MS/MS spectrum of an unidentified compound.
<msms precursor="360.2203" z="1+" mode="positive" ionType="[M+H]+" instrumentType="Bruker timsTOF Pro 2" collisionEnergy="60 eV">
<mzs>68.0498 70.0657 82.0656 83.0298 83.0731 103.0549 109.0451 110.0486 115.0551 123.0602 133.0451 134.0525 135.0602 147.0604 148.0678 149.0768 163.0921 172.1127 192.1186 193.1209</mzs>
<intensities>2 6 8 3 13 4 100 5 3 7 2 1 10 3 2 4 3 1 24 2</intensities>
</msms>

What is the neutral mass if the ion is [M+H]+? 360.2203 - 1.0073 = 359.2130 Da.
At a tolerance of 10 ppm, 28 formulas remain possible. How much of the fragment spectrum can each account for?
C16H27F2N5O2 -0.7 ppm, 97%
C17H31FN3O2P -2.1 ppm, 97%
C19H26FN5O +2.5 ppm, 100%
C16H30FN5OS -6.9 ppm, 97%
Top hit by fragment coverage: C19H26FN5O [+2.5 ppm, RDBE 9]
Annotated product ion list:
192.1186 C12H15FN+, loss of C7H12N4O
135.0602 C9H8F+, loss of C10H19N5O
123.0602 C8H8F+, loss of C11H19N5O
109.0451 C7H6F+, loss of C12H21N5O; fluorobenzyl
83.0731 C5H9N+, loss of C14H18FN4O
82.0656 C5H8N+, loss of C14H19FN4O
70.0657 C4H8N+, loss of C15H19FN4O; pyrrolinium (proline/pyrrolidine immonium)
Match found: C19H26FN5O / Fc1cccc(CC2CCCN2Cc2nnnn2CC2CCOCC2)c1
